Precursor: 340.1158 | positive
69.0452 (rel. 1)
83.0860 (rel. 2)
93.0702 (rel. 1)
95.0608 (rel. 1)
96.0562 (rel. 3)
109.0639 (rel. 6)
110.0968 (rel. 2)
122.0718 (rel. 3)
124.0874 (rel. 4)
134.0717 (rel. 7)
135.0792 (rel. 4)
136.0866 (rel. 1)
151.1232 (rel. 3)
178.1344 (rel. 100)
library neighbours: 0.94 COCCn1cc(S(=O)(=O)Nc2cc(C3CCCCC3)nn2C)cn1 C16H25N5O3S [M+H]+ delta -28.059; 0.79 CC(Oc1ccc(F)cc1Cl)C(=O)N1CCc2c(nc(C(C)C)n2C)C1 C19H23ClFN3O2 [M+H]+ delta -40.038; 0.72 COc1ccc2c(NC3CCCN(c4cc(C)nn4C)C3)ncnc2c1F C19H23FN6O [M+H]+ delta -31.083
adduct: [M+H]+
neutral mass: 339.1075
formula: C15H21N3O2S2
fragments: 178.1344 C10H16N3+; 151.1232 C9H15N2+; 134.0717 C7H8N3+; 124.0874 C6H10N3+
groups: sulfonamide, thiophene, pyrazole
smiles: Cc1csc(S(=O)(=O)Nc2cc(C3CCCCC3)nn2C)c1
instrument: Bruker timsTOF Pro 2
collision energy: 60 eV
ccs: 182.5
